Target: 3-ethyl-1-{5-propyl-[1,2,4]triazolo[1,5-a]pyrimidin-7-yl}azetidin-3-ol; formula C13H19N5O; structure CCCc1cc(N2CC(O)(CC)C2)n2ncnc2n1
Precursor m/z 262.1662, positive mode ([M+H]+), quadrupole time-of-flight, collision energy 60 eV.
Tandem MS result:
m/z 161.0702, 100; 107.0482, 38; 134.0598, 28; 190.1093, 24 <C9H12N5+>; 95.0357, 13; 121.0510, 12 <C5H5N4+>; 133.0531, 12 <C6H5N4+>; 160.0623, 12 <C7H6N5+>; 67.0298, 9; 79.0299, 7; 92.0248, 7; 77.0392, 6.
